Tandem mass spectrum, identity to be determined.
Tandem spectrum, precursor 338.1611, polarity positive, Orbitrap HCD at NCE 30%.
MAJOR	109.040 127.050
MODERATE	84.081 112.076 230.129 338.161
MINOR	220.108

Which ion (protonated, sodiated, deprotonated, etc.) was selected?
[M+H]+
Formula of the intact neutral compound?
C18H19N5O2
Molecular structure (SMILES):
Cc1cc(C(=O)N2CC(C)C(c3nc(-c4ccccc4)no3)C2)n[nH]1
